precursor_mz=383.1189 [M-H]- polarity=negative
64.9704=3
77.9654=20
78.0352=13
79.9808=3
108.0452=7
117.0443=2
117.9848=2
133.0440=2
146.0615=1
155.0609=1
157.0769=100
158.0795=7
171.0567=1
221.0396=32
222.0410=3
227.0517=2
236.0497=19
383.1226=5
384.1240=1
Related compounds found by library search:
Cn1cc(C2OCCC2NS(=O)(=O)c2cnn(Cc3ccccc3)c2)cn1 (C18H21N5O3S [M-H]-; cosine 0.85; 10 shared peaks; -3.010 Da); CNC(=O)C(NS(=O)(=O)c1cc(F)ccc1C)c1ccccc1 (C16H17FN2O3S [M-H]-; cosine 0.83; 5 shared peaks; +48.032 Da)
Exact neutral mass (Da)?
384.1256
Which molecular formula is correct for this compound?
C19H20N4O3S
Molecular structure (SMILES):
O=S(=O)(NC1CCOC1c1cccnc1)c1cnn(Cc2ccccc2)c1
Which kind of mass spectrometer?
Bruker timsTOF Pro 2
CE:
40 eV
Collision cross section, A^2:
188.8
